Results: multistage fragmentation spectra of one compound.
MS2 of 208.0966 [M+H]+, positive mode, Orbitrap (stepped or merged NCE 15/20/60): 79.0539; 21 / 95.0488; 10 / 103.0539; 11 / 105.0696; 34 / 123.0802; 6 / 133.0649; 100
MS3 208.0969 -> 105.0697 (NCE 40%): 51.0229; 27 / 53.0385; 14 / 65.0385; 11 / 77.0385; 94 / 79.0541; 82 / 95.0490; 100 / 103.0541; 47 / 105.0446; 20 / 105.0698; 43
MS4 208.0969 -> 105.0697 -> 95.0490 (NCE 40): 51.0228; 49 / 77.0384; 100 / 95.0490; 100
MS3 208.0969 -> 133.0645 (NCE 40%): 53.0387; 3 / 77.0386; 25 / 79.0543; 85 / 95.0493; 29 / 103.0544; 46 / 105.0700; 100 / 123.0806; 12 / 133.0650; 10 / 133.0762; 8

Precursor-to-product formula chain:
C11H14NO3+ -(C3H5NO3)-> C8H9+
C11H14NO3+ -(C2H5NO2)-> C9H9O+
formula: C11H13NO3
smiles: Cc1ccc(C(=O)NCC(=O)O)cc1C
name: 3,4-Dimethylhippuric acid
